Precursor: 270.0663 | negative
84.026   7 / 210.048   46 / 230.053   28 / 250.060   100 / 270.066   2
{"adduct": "[M-H]-", "formula": "C12H9F4N3", "groups": "benzene ring; pyrimidine; trifluoromethyl; aryl fluoride", "smiles": "Fc1ccc2ncnc(NC3CC3C(F)(F)F)c2c1", "instrument": "Bruker timsTOF Pro 2", "collision_energy": "20 eV", "ccs": "161.8"}
